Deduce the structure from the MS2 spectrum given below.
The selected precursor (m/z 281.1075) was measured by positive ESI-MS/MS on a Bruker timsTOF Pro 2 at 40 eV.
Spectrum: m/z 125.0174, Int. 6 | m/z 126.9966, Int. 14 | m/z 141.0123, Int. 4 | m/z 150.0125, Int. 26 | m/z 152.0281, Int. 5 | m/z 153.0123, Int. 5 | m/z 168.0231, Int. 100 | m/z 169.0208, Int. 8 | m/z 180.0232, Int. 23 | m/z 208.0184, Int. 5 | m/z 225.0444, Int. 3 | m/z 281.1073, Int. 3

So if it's [M+H]+, the molecule itself is 281.1075 - 1.0073 = 280.1002 Da.
31 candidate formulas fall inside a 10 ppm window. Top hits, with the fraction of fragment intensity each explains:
C6H15F3N4O5 +2.7 ppm, 27%
C12H16N4O2S +3.0 ppm, 96%
C11H18ClFN2O3 +4.4 ppm, 93%
C10H18FN2O4P +5.0 ppm, 66%
With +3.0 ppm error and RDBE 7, C12H16N4O2S fits the fragments better than the alternatives.
Major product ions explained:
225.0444 C8H9N4O2S+, loss of C4H8
208.0184 C8H6N3O2S+, loss of C4H11N
180.0232 C7H6N3OS+, loss of C5H11NO
168.0231 C6H6N3OS+, loss of C6H11NO
152.0281 C6H6N3S+, loss of C6H11NO2
150.0125 C6H4N3S+, loss of C6H13NO2
Cleavage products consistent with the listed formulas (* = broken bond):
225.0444 *NC(=O)Cn1cnc2snc(C)c2c1=O
208.0184 *C(=O)Cn1cnc2snc(C)c2c1=O
180.0232 *Cn1cnc2snc(C)c2c1=O
168.0231 *n1cnc2snc(C)c2c1=O
The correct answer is N-(butan-2-yl)-2-{3-methyl-4-oxo-4H,5H-[1,2]thiazolo[5,4-d]pyrimidin-5-yl}acetamide, C12H16N4O2S, SMILES n1sc2ncn(CC(=O)NC(C)CC)c(=O)c2c1C.
